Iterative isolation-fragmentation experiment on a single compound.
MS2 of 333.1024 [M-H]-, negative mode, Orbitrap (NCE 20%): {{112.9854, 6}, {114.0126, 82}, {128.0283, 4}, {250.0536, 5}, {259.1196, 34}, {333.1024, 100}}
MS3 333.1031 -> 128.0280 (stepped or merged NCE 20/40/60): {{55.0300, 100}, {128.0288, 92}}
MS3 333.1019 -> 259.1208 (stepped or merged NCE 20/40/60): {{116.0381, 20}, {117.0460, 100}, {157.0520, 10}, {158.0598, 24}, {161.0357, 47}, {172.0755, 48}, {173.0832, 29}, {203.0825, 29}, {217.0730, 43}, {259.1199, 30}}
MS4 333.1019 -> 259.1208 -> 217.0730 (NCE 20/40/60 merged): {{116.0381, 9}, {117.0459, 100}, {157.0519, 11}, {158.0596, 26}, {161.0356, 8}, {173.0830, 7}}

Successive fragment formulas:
C15H17N4O3S- -(C11H11NO3)-> C4H6N3S-
Neutral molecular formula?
C15H18N4O3S
Give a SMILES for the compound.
c1cc(NC(=O)CSc2nncn2C)cc(C(=O)OC(C)C)c1
